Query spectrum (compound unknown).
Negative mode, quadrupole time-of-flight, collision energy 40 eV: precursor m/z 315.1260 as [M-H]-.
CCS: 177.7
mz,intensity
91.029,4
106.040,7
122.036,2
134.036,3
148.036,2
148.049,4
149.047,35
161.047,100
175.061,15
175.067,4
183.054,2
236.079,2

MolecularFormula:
C16H17FN4O2
Identify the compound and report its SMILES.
COC(c1ccccc1F)C(C)Nc1ncnc2onc(C)c12
